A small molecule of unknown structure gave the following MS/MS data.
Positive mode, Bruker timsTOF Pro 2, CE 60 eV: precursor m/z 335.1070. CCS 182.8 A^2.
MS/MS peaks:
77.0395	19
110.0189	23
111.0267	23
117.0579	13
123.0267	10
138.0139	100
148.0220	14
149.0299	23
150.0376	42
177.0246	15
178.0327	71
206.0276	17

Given [M+H]+, one obtains M = 335.1070 - 1.0073 = 334.0997 Da.
Only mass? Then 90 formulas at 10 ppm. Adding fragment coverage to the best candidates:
C13H19FN2O5S -0.4 ppm, 90%
C9H18N8O2S2 +0.9 ppm, 90%
C16H18N2O4S +3.0 ppm, 95%
C14H20F2N2OS2 +3.6 ppm, 90%
C14H15FN6OS -4.4 ppm, 90%
C16H18N2O4S is favoured by the fragmentation data (+3.0 ppm; RDBE 9).
Reading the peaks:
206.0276 C10H8NO2S+, loss of C6H11NO2
178.0327 C9H8NOS+, loss of C7H11NO3
177.0246 C9H7NOS+, loss of C7H12NO3
150.0376 C8H8NS+, loss of C8H11NO4
149.0299 C8H7NS+, loss of C8H12NO4
148.0220 C8H6NS+, loss of C8H13NO4
77.0395 C6H5+, loss of C10H14N2O4S
Each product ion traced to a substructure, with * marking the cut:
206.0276 *C(=O)Cc1nc(-c2ccco2)c(C)s1
178.0327 *Cc1nc(-c2ccco2)c(C)s1
177.0246 *Cc1nc(-c2ccco2)c(C)s1
Result: methyl 1-({2-[4-(furan-2-yl)-5-methyl-1,3-thiazol-2-yl]acetamido}methyl)cyclopropane-1-carboxylate | C16H18N2O4S | COC(=O)C1(CNC(=O)Cc2nc(-c3ccco3)c(C)s2)CC1
